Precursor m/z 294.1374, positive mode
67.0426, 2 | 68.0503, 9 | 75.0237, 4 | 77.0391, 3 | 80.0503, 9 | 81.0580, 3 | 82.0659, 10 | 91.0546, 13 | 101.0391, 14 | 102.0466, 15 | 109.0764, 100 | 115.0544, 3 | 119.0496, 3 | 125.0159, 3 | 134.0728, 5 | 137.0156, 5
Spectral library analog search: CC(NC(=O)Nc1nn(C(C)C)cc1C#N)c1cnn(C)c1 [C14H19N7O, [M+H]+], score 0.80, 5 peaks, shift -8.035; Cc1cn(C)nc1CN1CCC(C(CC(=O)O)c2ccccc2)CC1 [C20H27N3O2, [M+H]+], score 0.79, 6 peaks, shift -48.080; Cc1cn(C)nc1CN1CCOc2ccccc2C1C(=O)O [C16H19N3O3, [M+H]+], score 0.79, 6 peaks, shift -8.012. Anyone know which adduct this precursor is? [M+H]+. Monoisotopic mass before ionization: 293.1295. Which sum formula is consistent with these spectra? C15H20ClN3O. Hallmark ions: 125.0159 = chlorobenzyl; 91.0546 = benzyl/tropylium; 77.0391 = phenyl. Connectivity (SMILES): COCC(NCc1nn(C)cc1C)c1ccc(Cl)cc1. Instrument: Bruker timsTOF Pro 2. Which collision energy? 60 eV. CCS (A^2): 170.8.
